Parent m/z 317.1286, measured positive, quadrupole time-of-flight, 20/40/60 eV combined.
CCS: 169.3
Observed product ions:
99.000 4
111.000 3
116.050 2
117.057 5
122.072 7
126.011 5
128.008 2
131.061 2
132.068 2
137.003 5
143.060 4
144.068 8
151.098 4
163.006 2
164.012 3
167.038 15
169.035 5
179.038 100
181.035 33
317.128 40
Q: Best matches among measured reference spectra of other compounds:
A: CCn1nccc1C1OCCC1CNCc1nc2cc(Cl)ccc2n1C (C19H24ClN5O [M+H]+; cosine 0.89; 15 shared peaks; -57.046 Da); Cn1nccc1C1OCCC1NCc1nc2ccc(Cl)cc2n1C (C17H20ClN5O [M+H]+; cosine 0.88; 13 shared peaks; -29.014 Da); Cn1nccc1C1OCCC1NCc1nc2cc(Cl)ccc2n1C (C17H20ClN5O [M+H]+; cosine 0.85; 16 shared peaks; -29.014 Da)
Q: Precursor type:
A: [M+H]+
Q: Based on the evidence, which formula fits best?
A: C15H17ClN6
Q: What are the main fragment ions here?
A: 179.038 C9H8ClN2+, 167.038 C8H8ClN2+, 164.012 C8H5ClN2+, 151.098 C7H11N4+, 144.068 C9H8N2+, 143.060 C9H7N2+, 122.072 C6H8N3+
Q: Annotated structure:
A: Cn1c(CNC2CCc3ncnn3C2)nc2cc(Cl)ccc21
Q: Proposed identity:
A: N-[(5-chloro-1-methyl-1H-1,3-benzodiazol-2-yl)methyl]-5H,6H,7H,8H-[1,2,4]triazolo[1,5-a]pyridin-6-amine
